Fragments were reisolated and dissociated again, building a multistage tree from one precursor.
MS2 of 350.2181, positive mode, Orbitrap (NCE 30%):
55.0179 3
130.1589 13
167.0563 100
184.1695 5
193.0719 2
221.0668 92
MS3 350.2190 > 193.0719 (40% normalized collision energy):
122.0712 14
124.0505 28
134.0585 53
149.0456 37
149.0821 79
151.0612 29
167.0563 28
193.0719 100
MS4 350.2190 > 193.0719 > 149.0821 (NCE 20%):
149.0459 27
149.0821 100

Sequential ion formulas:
C17H28N5O3+ -(C9H19NO)-> C8H9N4O2+ -(CO2)-> C7H9N4+
Question: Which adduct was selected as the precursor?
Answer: [M+H]+
Question: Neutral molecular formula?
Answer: C17H27N5O3
Question: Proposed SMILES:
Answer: O=C(CCn1c(=O)c2[nH]cnc2n(C)c1=O)N(CC(C)C)CC(C)C
